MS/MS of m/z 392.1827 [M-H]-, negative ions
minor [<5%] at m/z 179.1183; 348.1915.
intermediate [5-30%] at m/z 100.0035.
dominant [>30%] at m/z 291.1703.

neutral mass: 393.1900
formula: C19H27N3O6
class: Carboxylic acids and derivatives / Amino acids, peptides, and analogues
name: Daprodustat
smiles: O=C(O)CNC(=O)C1C(=O)N(C2CCCCC2)C(=O)N(C2CCCCC2)C1=O
instrument: Orbitrap ID-X
collision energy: NCE 30
